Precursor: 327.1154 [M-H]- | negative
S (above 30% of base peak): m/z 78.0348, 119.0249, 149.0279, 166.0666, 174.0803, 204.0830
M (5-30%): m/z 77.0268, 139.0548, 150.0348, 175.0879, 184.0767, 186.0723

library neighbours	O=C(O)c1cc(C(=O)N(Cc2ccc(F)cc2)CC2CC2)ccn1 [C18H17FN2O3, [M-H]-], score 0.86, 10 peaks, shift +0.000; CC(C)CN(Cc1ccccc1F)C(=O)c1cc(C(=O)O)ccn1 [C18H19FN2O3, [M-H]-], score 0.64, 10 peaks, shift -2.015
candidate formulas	C18H17FN2O3 (+1.1 ppm), C13H21ClN6S (-3.1 ppm), C13H17F5N2O2 (+5.1 ppm), C8H21ClN8O2S (+9.2 ppm); 60 CHNOPSFCl formulas within 10 ppm
formula	C18H17FN2O3
smiles	O=C(O)c1ccnc(C(=O)N(Cc2ccc(F)cc2)CC2CC2)c1
name	2-[(cyclopropylmethyl)[(4-fluorophenyl)methyl]carbamoyl]pyridine-4-carboxylic acid
instrument	Bruker timsTOF Pro 2
collision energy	40 eV
ccs	183.2
